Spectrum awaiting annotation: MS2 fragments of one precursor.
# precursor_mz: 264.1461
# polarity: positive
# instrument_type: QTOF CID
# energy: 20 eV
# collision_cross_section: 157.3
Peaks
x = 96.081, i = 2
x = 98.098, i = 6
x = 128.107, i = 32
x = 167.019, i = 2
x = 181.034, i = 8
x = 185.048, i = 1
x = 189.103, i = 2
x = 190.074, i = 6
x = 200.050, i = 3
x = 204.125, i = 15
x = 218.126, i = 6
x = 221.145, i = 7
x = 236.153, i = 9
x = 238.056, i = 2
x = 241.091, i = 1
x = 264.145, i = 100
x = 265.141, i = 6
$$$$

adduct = [M+H-H2O]+
formula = C12H19N5O3
smiles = COC1CCCCN(CC(=O)Nc2ncn(C)n2)C1=O
